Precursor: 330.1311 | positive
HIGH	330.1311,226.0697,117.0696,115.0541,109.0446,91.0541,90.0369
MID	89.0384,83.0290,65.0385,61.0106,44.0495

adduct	[M+H]+
formula	C19H20FNOS
fragments	226.0697 C11H13FNOS+; 117.0696 C9H9+; 90.0369 C3H8NS+
rdbe	10
smiles	O=C(Cc1ccc(F)cc1)N1CCSC(c2ccccc2)CC1
instrument	Orbitrap ID-X, MSn scans merged into one pseudo-MS2
collision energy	stepped or merged NCE 20/30/40/60
